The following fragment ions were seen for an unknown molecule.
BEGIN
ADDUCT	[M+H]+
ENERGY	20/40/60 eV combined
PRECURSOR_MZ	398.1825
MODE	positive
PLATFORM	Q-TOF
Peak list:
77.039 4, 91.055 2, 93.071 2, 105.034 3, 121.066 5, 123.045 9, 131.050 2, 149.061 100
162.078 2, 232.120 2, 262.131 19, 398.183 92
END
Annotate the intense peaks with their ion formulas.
262.131 C12H16N5O2+; 149.061 C9H9O2+; 123.045 C7H7O2+; 121.066 C8H9O+; 77.039 C6H5+
Which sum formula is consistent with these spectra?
C20H23N5O4
Putative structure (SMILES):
CN(Cc1ccc2c(c1)OCCO2)c1ncnc2c1ncn2CC1(CO)COC1
